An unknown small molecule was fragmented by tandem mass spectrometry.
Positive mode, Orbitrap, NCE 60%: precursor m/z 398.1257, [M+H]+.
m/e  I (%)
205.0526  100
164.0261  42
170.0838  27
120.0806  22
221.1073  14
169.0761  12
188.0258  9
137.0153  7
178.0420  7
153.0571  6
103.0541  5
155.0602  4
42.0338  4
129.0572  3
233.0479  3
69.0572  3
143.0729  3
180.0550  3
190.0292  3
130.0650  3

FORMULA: C21H20ClN3O3
SMILES: N(C(=O)Cc1c(-c2ccc(Cl)cc2)n[nH]c1C)C(Cc1ccccc1)C(=O)O
